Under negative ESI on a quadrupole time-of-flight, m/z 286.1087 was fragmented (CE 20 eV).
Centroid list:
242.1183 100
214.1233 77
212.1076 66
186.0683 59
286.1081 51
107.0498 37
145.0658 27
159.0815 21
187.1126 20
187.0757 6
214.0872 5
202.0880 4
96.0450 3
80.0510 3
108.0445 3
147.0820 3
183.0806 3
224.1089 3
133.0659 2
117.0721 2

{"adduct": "[M-H]-", "neutral_mass": "287.1158", "precursor_ion": "C16H16NO4-", "fragments": "242.1183 C15H16NO2-; 214.1233 C14H16NO-; 212.1076 C14H14NO-; 186.0683 C12H10O2-; 145.0658 C10H9O-", "neutral_losses": "CO2 (carbon dioxide) to 242.1183", "formula": "C16H17NO4", "rdbe": "9", "groups": "carboxylic acid, amide, benzene ring, furan", "name": "2-[N-cyclopropyl-1-(3,7-dimethyl-1-benzofuran-2-yl)formamido]acetic acid", "smiles": "Cc1c(C(=O)N(CC(=O)O)C2CC2)oc2c(C)cccc12"}
